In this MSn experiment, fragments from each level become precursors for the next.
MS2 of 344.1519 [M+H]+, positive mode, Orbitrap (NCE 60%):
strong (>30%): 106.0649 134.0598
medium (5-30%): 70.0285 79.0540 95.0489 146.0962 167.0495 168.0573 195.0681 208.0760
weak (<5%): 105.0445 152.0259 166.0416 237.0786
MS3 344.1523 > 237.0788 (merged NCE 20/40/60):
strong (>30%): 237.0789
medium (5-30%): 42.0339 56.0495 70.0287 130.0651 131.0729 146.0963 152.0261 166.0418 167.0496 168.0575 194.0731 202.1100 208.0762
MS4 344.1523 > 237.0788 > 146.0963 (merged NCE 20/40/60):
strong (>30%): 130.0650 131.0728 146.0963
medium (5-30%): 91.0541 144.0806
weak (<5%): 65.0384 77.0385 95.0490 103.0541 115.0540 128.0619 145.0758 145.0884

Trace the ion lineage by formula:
C19H23ClN3O+ -(C7H9N)-> C12H14ClN2O+ -(C2H2ClNO)-> C10H12N+
- What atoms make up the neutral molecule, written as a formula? C19H22ClN3O
- Write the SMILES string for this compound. Cc1ccc(N2CCN(C(=O)N(C)c3ccccc3)CC2)cc1Cl
